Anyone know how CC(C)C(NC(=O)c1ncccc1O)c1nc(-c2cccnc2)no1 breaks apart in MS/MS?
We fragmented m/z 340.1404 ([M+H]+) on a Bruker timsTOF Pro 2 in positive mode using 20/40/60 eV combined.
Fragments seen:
340.141 (100, C17H18N5O3+), 245.103 (5, C12H13N4O2+), 219.125 (35, C11H15N4O+), 202.098 (6, C11H12N3O+), 193.098 (55, C10H13N2O2+), 176.077 (3), 175.087 (10, C10H11N2O+), 162.128 (10), 148.051 (38, C7H6N3O+), 122.025 (17, C6H4NO2+), 121.040 (16, C6H5N2O+), 120.057 (14, C6H6N3+), 105.045 (65, C6H5N2+), 94.029 (33, C5H4NO+), 78.034 (4, C5H4N+), 72.081 (25, C4H10N+)
Ion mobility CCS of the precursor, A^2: 192.9
